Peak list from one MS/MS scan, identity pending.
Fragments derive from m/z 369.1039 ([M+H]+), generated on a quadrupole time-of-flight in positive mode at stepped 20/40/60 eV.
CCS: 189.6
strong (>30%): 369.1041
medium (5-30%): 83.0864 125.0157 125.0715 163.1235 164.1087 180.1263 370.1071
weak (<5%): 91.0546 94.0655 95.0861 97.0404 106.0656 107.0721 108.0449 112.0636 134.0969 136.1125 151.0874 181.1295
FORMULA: C17H21ClN2O3S
SMILES: Cc1ccc(Cl)cc1S(=O)(=O)Nc1onc(C2CCCCC2)c1C
